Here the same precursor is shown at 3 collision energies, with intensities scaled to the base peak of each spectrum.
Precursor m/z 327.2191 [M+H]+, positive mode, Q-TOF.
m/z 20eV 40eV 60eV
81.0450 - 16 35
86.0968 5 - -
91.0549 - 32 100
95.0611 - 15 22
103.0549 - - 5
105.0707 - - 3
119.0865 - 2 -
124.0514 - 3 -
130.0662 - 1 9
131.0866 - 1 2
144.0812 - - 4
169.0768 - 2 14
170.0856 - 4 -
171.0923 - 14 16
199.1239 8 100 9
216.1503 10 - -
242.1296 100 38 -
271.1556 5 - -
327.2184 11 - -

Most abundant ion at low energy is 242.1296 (C14H16N3O+); at high energy it is 91.0549 (C7H7+).
1. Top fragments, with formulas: 242.1296 C14H16N3O+; 216.1503 C13H18N3+; 199.1239 C13H15N2+; 95.0611 C5H7N2+; 91.0549 C7H7+; 81.0450 C4H5N2+
2. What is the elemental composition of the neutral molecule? C19H26N4O
3. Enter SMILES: CC1(C)CCN1C(=O)NCc1nccn1CCCc1ccccc1
4. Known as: 2,2-dimethyl-N-{[1-(3-phenylpropyl)-1H-imidazol-2-yl]methyl}azetidine-1-carboxamide
